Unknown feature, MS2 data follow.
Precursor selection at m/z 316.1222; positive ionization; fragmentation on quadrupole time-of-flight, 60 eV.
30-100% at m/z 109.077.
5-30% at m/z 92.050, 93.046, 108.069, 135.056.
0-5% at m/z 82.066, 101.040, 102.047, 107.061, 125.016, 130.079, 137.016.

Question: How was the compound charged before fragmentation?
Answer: [M+H]+
Question: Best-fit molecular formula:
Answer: C17H18ClN3O
Question: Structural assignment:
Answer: Cc1cnccc1NC(=O)NC1(c2ccc(Cl)cc2)CCC1
